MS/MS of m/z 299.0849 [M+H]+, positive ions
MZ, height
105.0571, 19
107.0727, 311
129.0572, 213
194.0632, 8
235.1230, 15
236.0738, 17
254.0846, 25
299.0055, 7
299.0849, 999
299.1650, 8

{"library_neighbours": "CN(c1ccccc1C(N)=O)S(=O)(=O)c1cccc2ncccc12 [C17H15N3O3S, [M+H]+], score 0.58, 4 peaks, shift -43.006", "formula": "C16H14N2O2S", "smiles": "Cc1ccccc1NS(=O)(=O)c1cccc2ncccc12", "instrument": "Orbitrap ID-X", "collision_energy": "NCE 20"}
